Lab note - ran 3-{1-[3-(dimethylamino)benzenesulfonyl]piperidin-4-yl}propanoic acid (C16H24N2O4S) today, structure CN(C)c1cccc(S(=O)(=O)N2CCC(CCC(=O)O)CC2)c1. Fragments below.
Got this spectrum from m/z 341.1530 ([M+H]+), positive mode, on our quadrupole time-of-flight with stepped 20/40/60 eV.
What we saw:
Product m/z;I(rel)
77.0393;0.06
105.0581;0.07
106.0658;0.21
120.0814;0.46
138.0922;0.06
156.1028;0.10
323.1438;1.00
341.1534;0.61
CCS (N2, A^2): 174.7
